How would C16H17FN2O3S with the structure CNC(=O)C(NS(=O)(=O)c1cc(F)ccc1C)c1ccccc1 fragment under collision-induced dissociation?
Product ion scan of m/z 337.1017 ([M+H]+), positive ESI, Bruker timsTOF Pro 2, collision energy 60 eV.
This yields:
>30%: 120.0817
5-30%: 79.0544 / 83.0295 / 106.0661 / 109.0456
<5%: 77.0389
Collision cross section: 172.0
